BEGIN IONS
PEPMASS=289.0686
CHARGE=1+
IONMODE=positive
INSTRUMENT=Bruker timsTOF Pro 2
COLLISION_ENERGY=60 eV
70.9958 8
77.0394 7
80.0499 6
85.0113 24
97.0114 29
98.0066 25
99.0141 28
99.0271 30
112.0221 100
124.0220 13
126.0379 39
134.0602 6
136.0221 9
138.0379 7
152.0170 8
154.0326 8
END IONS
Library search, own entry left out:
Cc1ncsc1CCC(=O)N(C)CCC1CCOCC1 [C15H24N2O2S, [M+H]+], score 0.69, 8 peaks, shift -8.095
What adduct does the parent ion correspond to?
[M+H]+
Exact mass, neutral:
288.0602
Formulas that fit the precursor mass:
C8H9FN6O5 (-1.8 ppm), C7H15F2N4O2PS (-2.8 ppm), C9H10F2N6OS (+2.9 ppm), C11H16N2O3S2 (+3.8 ppm); 56 CHNOPSFCl formulas within 10 ppm
What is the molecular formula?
C11H16N2O3S2
Which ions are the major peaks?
154.0326 C7H8NOS+, 152.0170 C7H6NOS+, 136.0221 C7H6NS+, 126.0379 C6H8NS+, 124.0220 C6H6NS+, 112.0221 C5H6NS+, 97.0114 C5H5S+, 70.9958 C3H3S+
Name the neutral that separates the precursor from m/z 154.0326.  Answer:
C4H9NO2S
Canonical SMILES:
CC(C)c1ncsc1C(=O)N1CC(S(C)(=O)=O)C1
